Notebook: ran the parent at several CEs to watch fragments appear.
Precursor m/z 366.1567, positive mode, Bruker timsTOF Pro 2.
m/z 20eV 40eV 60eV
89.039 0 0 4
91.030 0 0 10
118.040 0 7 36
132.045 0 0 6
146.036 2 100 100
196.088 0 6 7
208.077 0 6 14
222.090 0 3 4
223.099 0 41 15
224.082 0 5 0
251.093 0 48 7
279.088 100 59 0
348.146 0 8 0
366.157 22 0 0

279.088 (C15H11N4O2+) rules the low-energy spectrum, and 146.036 (C7H4N3O+) rules the high-energy one.
Q: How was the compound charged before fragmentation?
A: [M+H]+
Q: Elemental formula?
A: C19H19N5O3
Q: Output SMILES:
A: Cc1ccc(NC(=O)c2cn3cccnc3n2)cc1C(=O)N1CCOCC1
